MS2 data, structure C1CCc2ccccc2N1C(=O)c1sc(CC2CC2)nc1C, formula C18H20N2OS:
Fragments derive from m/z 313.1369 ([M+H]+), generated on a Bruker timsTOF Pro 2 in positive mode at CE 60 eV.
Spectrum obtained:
masses: [77.040, 99.027, 104.052, 112.022, 115.055, 117.060, 128.050, 130.066, 132.045, 132.082, 142.066, 143.074, 144.082, 158.061, 172.077, 186.093]
heights: [15, 14, 16, 21, 40, 48, 14, 31, 100, 47, 27, 20, 47, 31, 30, 20]
Collision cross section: 174.2
